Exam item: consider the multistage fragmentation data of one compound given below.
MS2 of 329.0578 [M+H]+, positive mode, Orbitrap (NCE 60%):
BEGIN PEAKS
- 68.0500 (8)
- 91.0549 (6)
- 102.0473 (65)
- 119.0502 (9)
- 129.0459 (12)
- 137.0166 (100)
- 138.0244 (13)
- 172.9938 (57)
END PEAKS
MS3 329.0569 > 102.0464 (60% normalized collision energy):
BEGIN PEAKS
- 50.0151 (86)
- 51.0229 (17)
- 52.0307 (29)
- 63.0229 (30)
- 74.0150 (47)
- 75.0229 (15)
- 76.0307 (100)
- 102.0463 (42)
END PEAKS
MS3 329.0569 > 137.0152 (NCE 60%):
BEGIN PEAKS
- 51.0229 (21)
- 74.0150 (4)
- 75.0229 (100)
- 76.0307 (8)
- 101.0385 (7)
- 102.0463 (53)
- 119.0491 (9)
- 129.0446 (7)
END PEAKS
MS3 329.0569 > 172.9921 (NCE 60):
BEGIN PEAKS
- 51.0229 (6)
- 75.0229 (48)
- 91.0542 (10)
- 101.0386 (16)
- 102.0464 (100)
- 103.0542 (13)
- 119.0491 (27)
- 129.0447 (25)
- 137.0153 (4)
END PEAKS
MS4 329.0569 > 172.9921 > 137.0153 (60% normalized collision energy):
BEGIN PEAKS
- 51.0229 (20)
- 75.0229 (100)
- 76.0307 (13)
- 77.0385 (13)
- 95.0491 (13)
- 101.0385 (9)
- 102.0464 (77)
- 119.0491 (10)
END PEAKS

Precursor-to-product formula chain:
C13H15Cl2N4O2+ -(C5H9Cl2N4O2)-> C8H6+
C13H15Cl2N4O2+ -(C5H9ClN4O2)-> C8H6Cl+
C13H15Cl2N4O2+ -(C5H8N4O2)-> C8H7Cl2+ -(ClH)-> C8H6Cl+
- Formula: C13H14Cl2N4O2
- Inferred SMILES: CC(NC(=O)Cn1cc(CO)nn1)c1ccc(Cl)cc1Cl
